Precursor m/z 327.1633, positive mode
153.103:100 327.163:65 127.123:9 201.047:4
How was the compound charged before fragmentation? [M+H]+. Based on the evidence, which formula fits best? C15H20F2N4O2. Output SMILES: C12CCN(C)C1CN(C(=O)Nc1cccnc1OCC(F)F)C2. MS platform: Bruker timsTOF Pro 2. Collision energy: 20 eV. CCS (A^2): 168.5.
